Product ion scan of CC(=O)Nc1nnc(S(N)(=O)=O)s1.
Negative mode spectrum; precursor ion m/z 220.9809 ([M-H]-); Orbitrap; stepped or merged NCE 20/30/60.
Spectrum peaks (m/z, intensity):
41.0141 <14> / 57.9752 <43> / 61.9701 <19> = NOS- / 63.9619 <7> = O2S- / 72.9861 <2> / 79.9807 <21> = H2NO2S- / 83.0246 <100> / 220.9802 <62> = C4H5N4O3S2-
